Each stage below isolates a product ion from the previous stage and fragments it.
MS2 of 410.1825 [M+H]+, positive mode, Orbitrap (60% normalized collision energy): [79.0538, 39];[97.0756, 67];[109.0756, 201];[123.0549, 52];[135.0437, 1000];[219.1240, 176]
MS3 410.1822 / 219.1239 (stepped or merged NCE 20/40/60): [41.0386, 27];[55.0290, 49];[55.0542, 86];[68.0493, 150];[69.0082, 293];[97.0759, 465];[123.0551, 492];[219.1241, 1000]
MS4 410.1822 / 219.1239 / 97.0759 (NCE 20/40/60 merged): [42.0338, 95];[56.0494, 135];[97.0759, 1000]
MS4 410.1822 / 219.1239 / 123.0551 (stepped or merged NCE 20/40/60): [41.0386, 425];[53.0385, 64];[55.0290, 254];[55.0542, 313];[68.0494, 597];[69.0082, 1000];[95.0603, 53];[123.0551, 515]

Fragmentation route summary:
C21H24N5O4+, minus C10H9NO3 gives C11H15N4O+, minus C6H6N2O gives C5H9N2+
C21H24N5O4+, minus C10H9NO3 gives C11H15N4O+, minus C5H8N2 gives C6H7N2O+
Formula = C21H23N5O4
Smiles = Cc1cc(C)n(-c2nc(C)c(C)c(=O)n2CC(=O)NCc2ccc3c(c2)OCO3)n1
